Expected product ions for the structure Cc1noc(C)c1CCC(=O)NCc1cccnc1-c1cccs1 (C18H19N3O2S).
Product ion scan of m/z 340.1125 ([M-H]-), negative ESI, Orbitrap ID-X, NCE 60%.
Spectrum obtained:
mz|Height|assignment
160.023|1000|C9H6NS-
83.050|266|
106.066|223|C7H8N-
82.996|146|C4H3S-
41.998|141|CNO-
